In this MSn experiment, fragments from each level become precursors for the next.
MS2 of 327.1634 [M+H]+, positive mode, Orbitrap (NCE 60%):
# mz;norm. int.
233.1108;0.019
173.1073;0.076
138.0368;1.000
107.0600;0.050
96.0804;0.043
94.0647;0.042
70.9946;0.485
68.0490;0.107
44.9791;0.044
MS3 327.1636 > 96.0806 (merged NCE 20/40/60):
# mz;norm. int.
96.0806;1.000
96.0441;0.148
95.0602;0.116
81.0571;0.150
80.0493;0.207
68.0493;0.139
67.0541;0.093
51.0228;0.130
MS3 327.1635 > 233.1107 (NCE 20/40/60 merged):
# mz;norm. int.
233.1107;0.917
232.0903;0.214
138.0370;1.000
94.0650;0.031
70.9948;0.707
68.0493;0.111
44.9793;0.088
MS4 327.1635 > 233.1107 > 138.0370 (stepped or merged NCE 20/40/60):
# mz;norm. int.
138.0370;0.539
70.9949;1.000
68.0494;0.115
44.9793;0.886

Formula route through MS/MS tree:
C18H23N4S+ -(C12H13N3S)-> C6H10N+
C18H23N4S+ -(C5H6N2)-> C13H17N2S+ -(C6H9N)-> C7H8NS+
Composition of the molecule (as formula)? C18H22N4S. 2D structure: c1ccc(N2CC3CCN(Cc4csc(C5CC5)n4)C3C2)nc1.
